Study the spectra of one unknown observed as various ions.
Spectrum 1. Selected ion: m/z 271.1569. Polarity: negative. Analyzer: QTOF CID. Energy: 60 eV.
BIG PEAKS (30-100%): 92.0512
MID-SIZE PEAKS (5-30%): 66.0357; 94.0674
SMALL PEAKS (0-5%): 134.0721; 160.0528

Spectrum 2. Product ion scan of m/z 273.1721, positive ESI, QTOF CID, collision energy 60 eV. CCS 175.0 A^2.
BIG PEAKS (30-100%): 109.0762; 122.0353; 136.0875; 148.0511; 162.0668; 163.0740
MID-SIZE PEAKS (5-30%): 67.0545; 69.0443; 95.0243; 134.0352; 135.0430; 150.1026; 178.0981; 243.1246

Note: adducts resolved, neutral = 272.1642 from 271.1569 as [M-H]-, 272.1648 from 273.1721 as [M+H]+.
1. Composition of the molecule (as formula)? C15H20N4O
2. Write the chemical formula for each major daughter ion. from the [M+H]+ precursor, 163.0740 C8H9N3O+, 162.0668 C8H8N3O+, 136.0875 C7H10N3+, 122.0353 C5H4N3O+, 109.0762 C6H9N2+
3. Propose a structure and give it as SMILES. c1nc(C(C)(C)C)ncc1NC(=O)C1(C#N)CCCC1
